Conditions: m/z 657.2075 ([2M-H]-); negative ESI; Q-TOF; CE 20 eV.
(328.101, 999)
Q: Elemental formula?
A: C15H17F2NO5
